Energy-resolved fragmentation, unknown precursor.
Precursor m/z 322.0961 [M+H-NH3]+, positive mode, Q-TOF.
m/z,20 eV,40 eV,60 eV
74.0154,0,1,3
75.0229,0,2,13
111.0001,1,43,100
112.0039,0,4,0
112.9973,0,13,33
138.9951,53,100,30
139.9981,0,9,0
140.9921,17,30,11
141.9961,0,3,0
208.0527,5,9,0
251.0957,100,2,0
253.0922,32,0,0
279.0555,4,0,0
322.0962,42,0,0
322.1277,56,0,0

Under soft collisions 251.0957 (C13H16ClN2O+) leads; under hard collisions 111.0001 (C6H4Cl+) leads.
Fragments: 251.0957 C13H16ClN2O+; 138.9951 C7H4ClO+; 111.0001 C6H4Cl+; 75.0229 C6H3+
Formula: C15H19ClN4O3
Smiles: CC(C(=O)NC(N)=O)N1CCN(C(=O)c2cccc(Cl)c2)CC1
